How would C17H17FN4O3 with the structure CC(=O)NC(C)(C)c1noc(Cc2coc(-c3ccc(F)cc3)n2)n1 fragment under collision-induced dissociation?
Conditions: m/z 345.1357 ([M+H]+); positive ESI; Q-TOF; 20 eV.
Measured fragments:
major, 30-100% | 286.1000 [C15H13FN3O2+], 345.1367 [C17H18FN4O3+]
moderate, 5-30% | 100.0764 [C5H10NO+], 176.0515 [C10H7FNO+], 204.0464, 285.1154 [C15H14FN4O+], 303.1263 [C15H16FN4O2+]
